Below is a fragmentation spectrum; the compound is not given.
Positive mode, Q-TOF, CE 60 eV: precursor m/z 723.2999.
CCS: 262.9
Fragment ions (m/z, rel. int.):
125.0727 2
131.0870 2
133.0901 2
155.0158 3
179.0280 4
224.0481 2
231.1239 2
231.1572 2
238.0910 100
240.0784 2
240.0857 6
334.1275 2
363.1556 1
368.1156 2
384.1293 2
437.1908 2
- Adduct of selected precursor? [2M+H]+
- What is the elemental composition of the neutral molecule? C18H23N3O3S
- Structure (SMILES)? Cc1cccc(S(=O)(=O)N2CCCCC2c2nnc(C3CCC3)o2)c1
